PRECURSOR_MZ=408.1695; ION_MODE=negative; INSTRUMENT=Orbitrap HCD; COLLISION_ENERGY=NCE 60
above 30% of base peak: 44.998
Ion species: [M+HCOO]-
Neutral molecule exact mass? 363.1714
Which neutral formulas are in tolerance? C19H26ClN3O2 (-0.2 ppm), C17H22FN5O3 (+1.7 ppm), C13H27F2NO8 (+2.3 ppm), C16H27ClFN3O3 (-3.3 ppm); 26 CHNOPSFCl formulas within 5 ppm
Which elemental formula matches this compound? C19H26ClN3O2
Assigned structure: Cn1cc(CCNC(=O)NC2CCC(CO)CC2)c2ccc(Cl)cc21
